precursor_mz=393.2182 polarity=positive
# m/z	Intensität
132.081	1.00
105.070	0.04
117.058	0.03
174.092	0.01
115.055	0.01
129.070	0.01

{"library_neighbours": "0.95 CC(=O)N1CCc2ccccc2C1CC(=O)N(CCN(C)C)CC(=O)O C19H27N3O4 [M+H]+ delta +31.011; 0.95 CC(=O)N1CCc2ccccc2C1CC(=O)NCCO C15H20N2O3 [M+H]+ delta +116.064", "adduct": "[M+H]+", "formula": "C24H28N2O3", "fragments": "132.081 C9H10N+, 105.070 C8H9+", "smiles": "COc1cccc(C2(CNC(=O)CC3c4ccccc4CCN3C(C)=O)CC2)c1", "instrument": "Bruker timsTOF Pro 2", "collision_energy": "60 eV", "ccs": "193.7"}
